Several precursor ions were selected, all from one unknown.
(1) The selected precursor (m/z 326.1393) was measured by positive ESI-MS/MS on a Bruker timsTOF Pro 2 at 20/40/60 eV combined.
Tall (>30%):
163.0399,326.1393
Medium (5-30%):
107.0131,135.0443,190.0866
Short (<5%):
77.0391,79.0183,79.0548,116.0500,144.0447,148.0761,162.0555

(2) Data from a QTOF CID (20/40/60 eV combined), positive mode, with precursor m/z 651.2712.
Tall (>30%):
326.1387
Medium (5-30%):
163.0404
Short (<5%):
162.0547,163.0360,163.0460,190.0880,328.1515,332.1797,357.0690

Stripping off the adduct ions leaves 325.1320 from 326.1393 as [M+H]+; 325.1320 from 651.2712 as [2M+H]+.
Formula	C19H19NO4
Fragments	from the [M+H]+ precursor, 190.0866 C11H12NO2+, 163.0399 C9H7O3+, 162.0555 C9H8NO2+, 135.0443 C8H7O2+, 107.0131 C6H3O2+
Smiles	CC1CCN(C(=O)c2ccc3c(c2)OCCO3)c2c(O)cccc21
